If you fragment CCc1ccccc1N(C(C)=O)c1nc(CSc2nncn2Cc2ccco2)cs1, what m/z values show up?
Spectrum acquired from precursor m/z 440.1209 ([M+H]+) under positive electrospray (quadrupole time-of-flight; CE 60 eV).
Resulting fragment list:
#1 217.0798=64 C12H13N2S+
#2 202.0567=41 C11H10N2S+
#3 184.0998=77
#4 183.0922=61
#5 132.0813=41 C9H10N+
#6 130.0656=92 C9H8N+
#7 128.0169=43
#8 81.0338=100 C5H5O+
Collision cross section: 197.1
